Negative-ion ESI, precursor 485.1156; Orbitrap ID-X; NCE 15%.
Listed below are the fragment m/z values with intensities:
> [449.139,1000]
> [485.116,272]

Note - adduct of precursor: [M+Cl]-. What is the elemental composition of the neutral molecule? C24H23ClN4O3. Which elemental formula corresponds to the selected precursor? C24H23Cl2N4O3-. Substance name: N-(3-CHLOROPHENYL)-1-(3-CYANO-6,7-DIMETHOXYQUINOLIN-4-YL)PIPERIDINE-4-CARBOXAMIDE. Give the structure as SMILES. COc1cc2ncc(C#N)c(N3CCC(C(=O)Nc4cccc(Cl)c4)CC3)c2cc1OC.
